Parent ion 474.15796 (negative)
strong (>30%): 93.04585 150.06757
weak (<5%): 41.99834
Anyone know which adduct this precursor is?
[M+HCOO]-
Monoisotopic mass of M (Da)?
429.1601
Formula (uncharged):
C24H20FN5O2
Which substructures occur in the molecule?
amide, benzene ring, pyridine, pyrazole, aryl fluoride
Which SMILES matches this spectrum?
O=C(Cc1cn(-c2ccccc2)nc1-c1ccc(F)cc1)NCC(=O)Nc1cccnc1
Proposed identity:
2-[3-(4-fluorophenyl)-1-phenyl-1H-pyrazol-4-yl]-N-{[(pyridin-3-yl)carbamoyl]methyl}acetamide
Instrument:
Orbitrap ID-X
Energy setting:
NCE 60%
